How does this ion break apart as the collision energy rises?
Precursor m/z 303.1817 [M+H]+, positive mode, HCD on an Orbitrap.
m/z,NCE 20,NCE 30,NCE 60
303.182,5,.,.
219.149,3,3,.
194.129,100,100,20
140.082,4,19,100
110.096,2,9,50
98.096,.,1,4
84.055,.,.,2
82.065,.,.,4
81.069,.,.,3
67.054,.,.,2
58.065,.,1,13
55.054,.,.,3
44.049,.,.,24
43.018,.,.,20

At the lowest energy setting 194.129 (C10H16N3O+) is the base peak; at the highest, 140.082 (C6H10N3O+) is.
- Elemental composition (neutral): C16H22N4O2
- Tentative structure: Cc1cccc(OCC2CCCN(Cc3noc(C)n3)C2)n1
